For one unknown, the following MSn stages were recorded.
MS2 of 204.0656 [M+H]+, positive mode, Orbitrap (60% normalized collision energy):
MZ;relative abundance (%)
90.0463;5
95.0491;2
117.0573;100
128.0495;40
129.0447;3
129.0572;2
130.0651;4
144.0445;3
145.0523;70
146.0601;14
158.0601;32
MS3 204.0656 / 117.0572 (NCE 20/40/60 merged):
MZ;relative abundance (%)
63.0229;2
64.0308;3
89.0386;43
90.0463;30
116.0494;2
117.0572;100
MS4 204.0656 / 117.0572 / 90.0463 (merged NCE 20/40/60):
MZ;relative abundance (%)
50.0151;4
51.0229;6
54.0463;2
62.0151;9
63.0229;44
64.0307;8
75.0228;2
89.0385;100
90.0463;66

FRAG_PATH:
C11H10NO3+, minus C3H3O3 gives C8H7N+, minus CHN gives C7H6+
formula	C11H9NO3
smiles	O=C(O)COc1cccc2cccnc12
